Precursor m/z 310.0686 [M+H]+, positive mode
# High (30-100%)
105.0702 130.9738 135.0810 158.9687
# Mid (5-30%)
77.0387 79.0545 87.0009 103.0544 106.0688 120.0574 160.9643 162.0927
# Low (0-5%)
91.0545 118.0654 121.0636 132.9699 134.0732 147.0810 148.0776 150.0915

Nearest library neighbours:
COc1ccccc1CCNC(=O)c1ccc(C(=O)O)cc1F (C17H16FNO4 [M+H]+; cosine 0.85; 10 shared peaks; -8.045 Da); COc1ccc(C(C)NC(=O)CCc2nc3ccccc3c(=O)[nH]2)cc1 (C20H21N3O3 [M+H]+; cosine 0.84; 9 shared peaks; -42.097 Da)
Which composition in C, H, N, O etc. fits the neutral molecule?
C13H15N3O2S2
Fragment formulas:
162.0927 C10H12NO+, 158.9687 C4H3N2OS2+, 135.0810 C9H11O+, 130.9738 C3H3N2S2+, 105.0702 C8H9+, 103.0544 C8H7+, 87.0009 C2H3N2S+, 79.0545 C6H7+
Moieties:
amide, methoxy, thioether, benzene ring
Common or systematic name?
N-[2-(4-methoxyphenyl)ethyl]-2-(1,3,4-thiadiazol-2-ylsulfanyl)acetamide
Structure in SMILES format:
COc1ccc(CCNC(=O)CSc2nncs2)cc1
MS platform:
Bruker timsTOF Pro 2
Energy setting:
40 eV
CCS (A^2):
164.2
